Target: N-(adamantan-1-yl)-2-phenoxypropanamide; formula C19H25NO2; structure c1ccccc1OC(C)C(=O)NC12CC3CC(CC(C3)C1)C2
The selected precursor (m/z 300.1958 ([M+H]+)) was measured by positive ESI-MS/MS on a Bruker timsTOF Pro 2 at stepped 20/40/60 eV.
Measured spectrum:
300.1962:41 135.1176:100 107.0859:8 93.0705:10 79.0549:7 77.0392:4
Ion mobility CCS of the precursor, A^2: 175.2
